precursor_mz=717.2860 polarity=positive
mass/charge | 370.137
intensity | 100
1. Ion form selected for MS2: [2M+Na]+
2. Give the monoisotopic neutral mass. 347.1481
3. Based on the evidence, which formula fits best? C17H21N3O5
4. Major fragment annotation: 370.137 C17H21N3NaO5+
5. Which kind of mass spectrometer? Bruker timsTOF Pro 2
6. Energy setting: 20 eV
7. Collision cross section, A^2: 245.8
